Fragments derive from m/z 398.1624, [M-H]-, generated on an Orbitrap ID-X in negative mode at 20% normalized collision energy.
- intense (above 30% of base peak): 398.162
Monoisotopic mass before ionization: 399.1695. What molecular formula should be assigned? C23H21N5O2. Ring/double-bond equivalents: 16.
